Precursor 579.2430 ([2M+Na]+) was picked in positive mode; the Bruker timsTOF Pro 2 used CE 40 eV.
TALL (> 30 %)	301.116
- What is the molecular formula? C14H18N2O4
- Determine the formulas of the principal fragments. 301.116 C14H18N2NaO4+
